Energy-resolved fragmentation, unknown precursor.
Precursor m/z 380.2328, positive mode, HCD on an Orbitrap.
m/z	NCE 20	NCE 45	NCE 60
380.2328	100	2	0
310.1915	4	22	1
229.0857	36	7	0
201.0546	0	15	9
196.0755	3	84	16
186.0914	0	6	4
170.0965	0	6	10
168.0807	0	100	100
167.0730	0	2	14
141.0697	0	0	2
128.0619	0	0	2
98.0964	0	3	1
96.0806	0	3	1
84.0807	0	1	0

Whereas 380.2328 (C23H30N3O2+) is the most intense fragment under gentle conditions, 168.0807 (C12H10N+) prevails under harsh ones.
Question: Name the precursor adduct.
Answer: [M+H]+
Question: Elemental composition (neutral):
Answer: C23H29N3O2
Question: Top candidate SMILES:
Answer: CC(C)C(=O)NCC1CCCN(C(=O)c2c3c(nc4ccccc24)CCC3)C1
